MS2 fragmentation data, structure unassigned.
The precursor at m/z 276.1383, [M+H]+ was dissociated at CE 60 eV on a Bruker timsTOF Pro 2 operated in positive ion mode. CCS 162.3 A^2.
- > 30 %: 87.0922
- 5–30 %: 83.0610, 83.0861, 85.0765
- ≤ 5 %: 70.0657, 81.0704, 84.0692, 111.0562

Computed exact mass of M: 275.1304
Best-matching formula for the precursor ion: C11H22N3O3S+
Suggest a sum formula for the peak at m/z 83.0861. C6H11+
Proposed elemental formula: C11H21N3O3S
Which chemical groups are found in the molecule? amide; sulfonamide; piperazine
Report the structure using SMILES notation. NS(=O)(=O)N1CCN(C(=O)CC2CCCC2)CC1
Compound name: 4-(2-cyclopentylacetyl)piperazine-1-sulfonamide
